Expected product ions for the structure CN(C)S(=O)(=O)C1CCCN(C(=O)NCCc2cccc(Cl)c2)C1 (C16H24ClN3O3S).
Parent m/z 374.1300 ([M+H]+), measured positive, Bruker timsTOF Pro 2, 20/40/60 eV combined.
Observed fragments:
1) 72.0451: 5 [C3H6NO+]
2) 82.0293: 2 [C4H4NO+]
3) 82.0658: 3 [C5H8N+]
4) 84.0815: 100 [C5H10N+]
5) 103.0549: 3 [C8H7+]
6) 110.0607: 13 [C6H8NO+]
7) 139.0317: 5 [C8H8Cl+]
8) 155.1187: 12 [C8H15N2O+]
9) 193.1011: 8
10) 219.0805: 8
11) 265.1109: 41 [C14H18ClN2O+]
12) 329.0728: 86 [C14H18ClN2O3S+]
13) 374.1310: 16 [C16H25ClN3O3S+]
